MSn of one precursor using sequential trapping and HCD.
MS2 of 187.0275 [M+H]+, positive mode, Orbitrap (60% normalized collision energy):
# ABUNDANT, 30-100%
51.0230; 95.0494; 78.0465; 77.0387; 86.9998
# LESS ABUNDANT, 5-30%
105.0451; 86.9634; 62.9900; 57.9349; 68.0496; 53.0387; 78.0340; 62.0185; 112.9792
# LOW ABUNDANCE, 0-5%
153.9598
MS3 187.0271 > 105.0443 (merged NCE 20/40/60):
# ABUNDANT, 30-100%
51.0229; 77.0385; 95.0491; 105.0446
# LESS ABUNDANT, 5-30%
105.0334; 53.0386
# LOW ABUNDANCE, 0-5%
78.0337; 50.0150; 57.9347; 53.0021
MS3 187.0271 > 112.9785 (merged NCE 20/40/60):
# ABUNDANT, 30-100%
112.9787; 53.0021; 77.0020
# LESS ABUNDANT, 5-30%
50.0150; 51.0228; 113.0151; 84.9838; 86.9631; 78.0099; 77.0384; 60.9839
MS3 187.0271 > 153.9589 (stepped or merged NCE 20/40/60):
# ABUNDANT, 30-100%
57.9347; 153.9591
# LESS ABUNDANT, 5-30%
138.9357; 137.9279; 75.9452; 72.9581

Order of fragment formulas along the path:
C7H8ClN2O2+ -(CH3ClO2)-> C6H5N2+
1. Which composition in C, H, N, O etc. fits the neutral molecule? C7H7ClN2O2
2. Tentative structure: n1[nH]c(C2CC2)c(Cl)c1C(=O)O
